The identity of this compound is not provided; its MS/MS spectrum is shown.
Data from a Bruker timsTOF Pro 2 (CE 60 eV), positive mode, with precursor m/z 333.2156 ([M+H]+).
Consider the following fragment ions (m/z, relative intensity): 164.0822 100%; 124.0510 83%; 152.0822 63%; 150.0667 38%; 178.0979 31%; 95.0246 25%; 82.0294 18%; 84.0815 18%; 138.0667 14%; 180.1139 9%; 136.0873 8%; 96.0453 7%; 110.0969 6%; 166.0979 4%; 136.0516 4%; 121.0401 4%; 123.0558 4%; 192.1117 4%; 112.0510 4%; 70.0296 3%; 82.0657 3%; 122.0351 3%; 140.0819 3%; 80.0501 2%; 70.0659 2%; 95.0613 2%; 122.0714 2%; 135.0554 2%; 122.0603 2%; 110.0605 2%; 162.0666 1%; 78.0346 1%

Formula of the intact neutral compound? C15H24N8O. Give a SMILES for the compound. N1(C(C)c2nnnn2C)CCCN(c2nccc(OCC)n2)CC1.
